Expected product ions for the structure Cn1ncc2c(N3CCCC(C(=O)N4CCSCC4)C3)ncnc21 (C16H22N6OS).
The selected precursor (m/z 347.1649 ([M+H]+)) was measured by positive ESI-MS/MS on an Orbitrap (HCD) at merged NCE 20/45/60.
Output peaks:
peak 347.1643 100 = C16H23N6OS+, peak 244.1192 75 = C12H14N5O+, peak 151.0614 31, peak 94.0650 19 = C6H8N+, peak 67.0541 17 = C5H7+, peak 216.1245 10 = C11H14N5+, peak 53.0386 6 = C4H5+, peak 188.0932 6 = C9H10N5+, peak 42.0339 6 = C2H4N+, peak 226.1090 5 = C12H12N5+, peak 162.0775 3 = C7H8N5+
